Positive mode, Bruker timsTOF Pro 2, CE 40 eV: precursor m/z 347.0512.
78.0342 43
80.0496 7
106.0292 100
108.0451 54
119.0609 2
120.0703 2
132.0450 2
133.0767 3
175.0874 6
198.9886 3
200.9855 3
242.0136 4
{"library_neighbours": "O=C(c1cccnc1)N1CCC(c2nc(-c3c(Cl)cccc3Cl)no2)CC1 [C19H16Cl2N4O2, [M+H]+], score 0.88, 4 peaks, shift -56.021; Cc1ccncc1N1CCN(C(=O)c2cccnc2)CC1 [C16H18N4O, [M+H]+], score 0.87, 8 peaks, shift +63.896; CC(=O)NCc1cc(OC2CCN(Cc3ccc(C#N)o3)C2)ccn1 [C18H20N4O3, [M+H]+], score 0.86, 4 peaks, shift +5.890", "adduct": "[M+H]+", "formula": "C15H15BrN4O", "precursor_ion": "C15H16BrN4O+", "fragments": "175.0874 C10H11N2O+, 108.0451 C6H6NO+, 106.0292 C6H4NO+, 80.0496 C5H6N+, 78.0342 C5H4N+", "smiles": "O=C(c1cccnc1)N1CCN(c2cncc(Br)c2)CC1"}
